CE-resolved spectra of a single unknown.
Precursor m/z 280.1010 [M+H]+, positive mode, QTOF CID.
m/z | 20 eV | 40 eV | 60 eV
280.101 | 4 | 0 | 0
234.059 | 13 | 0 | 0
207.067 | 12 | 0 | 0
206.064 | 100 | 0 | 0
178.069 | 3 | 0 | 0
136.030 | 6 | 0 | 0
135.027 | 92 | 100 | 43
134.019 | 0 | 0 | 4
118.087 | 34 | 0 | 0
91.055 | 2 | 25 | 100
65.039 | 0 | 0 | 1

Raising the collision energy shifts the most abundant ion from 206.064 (C11H12NOS+) to 91.055 (C7H7+).
Which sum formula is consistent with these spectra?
C14H17NO3S
Enter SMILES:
C(=O)(OCC)C(C)NC(=O)C1Cc2ccccc2S1
